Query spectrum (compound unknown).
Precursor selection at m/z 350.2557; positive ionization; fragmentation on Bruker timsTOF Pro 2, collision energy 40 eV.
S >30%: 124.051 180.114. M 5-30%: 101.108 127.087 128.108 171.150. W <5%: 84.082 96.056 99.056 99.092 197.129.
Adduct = [M+H]+
Formula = C18H31N5O2
Smiles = CCC(C)n1nc(NC(=O)N2CCCN(C(=O)C(C)C)CC2)cc1C
